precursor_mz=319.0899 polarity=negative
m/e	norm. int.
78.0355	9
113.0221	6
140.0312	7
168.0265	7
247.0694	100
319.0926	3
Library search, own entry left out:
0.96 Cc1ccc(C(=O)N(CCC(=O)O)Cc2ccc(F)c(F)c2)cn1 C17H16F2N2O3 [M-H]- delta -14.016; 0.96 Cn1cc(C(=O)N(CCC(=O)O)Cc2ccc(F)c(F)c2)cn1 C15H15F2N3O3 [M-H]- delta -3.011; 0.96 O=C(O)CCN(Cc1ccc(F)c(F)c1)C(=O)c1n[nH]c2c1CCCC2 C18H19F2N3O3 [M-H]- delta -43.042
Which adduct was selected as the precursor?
[M-H]-
Monoisotopic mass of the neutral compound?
320.0972
Formula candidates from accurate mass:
C16H14F2N2O3 (-0.2 ppm), C11H20N4O3S2 (-1.6 ppm), C9H14F2N8OS (-2.4 ppm), C8H15F3N4O6 (+8.8 ppm), C9H17FN8S2 (-9.3 ppm); 73 CHNOPSFCl formulas within 10 ppm
MolecularFormula:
C16H14F2N2O3
Report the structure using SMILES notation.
c1(C(=O)N(CCC(=O)O)Cc2ccc(F)c(F)c2)cccnc1
Which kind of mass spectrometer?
Bruker timsTOF Pro 2
Energy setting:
stepped 20/40/60 eV
Collision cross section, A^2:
173.5
